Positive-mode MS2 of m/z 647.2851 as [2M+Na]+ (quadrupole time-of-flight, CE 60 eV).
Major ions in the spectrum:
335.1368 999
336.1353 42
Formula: C18H20N2O3. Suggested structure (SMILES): C1COC(C)CN(C(=O)c2cc(Oc3ccccc3)ccn2)C1.
